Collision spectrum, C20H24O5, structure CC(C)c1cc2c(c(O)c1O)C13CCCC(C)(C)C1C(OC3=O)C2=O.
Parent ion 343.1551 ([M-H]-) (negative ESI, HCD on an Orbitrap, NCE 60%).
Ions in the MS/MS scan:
dominant (above 30% of base peak):
216.0783 243.1016 299.1636
intermediate (5-30%):
227.0705 228.0784 242.0939 256.1094 283.1325
